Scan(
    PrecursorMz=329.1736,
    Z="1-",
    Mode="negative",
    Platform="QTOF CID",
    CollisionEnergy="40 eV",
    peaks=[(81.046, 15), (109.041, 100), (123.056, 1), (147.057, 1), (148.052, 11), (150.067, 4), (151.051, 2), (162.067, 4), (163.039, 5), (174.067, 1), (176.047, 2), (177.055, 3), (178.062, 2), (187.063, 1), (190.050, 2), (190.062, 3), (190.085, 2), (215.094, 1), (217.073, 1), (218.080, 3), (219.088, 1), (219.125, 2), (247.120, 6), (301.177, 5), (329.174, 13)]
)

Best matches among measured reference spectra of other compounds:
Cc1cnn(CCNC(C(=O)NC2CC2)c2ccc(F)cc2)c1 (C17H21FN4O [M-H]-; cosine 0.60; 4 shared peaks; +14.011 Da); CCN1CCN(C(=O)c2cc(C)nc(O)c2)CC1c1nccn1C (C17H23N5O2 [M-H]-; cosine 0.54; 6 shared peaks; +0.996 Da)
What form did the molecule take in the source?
[M-H]-
So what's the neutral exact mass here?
330.1804
Possible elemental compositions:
C16H22N6O2 (+1.4 ppm), C10H28Cl2N8 (-1.6 ppm), C18H31ClOS (+7.5 ppm), C12H28ClFN4O3 (-7.6 ppm); 36 CHNOPSFCl formulas within 10 ppm
Neutral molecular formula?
C16H22N6O2
Determine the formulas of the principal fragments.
301.177 C15H21N6O-, 247.120 C12H15N4O2-, 148.052 C7H6N3O-, 109.041 C5H5N2O-, 81.046 C4H5N2-
Parent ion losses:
CO (carbon monoxide) to 301.177
Please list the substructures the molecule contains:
amide; tertiary amine; piperazine; imidazole; pyrimidine
Predicted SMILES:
CCN1CCN(C(=O)c2cc(C)nc(O)n2)CC1c1nccn1C
